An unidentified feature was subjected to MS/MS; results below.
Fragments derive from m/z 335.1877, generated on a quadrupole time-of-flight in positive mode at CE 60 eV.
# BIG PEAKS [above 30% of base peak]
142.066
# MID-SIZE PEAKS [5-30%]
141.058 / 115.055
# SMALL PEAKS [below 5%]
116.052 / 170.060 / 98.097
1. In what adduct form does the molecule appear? [M+H]+
2. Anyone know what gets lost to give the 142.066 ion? C10H15N3O
3. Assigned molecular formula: C20H22N4O
4. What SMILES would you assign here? O=C(Cc1cccc2cccnc12)N1CCCCC1Cn1cccn1
